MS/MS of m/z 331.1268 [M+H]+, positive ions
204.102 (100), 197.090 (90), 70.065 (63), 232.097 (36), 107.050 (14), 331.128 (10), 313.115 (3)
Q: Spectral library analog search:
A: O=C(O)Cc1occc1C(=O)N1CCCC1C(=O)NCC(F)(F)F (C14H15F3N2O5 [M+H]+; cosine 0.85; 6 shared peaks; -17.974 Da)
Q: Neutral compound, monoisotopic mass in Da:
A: 330.1191
Q: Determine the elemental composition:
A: C15H17F3N2O3
Q: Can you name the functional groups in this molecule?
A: amide; phenol; benzene ring; pyrrolidine; trifluoromethyl
Q: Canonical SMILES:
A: O=C(NCC(F)(F)F)C1CCCN1C(=O)Cc1ccccc1O
Q: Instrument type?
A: Bruker timsTOF Pro 2
Q: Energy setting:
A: 20 eV
Q: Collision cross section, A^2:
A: 170.5
